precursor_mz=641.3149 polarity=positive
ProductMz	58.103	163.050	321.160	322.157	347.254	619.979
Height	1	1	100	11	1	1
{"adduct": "[2M+H]+", "neutral_mass": "320.1536", "formula": "C17H21FN2O3", "smiles": "COc1ccc(CCC(=O)N2CCCC3C(=O)NCC32)cc1F", "instrument": "Bruker timsTOF Pro 2", "collision_energy": "40 eV", "ccs": "227.7"}
